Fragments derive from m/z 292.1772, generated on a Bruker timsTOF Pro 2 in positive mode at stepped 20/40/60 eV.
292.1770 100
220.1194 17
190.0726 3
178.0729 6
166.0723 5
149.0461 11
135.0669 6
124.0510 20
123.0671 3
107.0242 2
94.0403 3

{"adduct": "[M+H]+", "candidate_formulas": "C14H21N5O2 (+1.4 ppm), C12H26N3O3P (-4.3 ppm), C13H25NO6 (+6.0 ppm); 9 CHNOPSFCl formulas within 10 ppm", "formula": "C14H21N5O2", "fragments": "220.1194 C10H14N5O+; 190.0726 C8H8N5O+; 178.0729 C7H8N5O+; 166.0723 C6H8N5O+; 149.0461 C6H5N4O+", "groups": "morpholine; pyrazole; pyrimidine", "smiles": "CCC1CN(c2nc3c(cnn3C)c(=O)[nH]2)C(CC)CO1"}
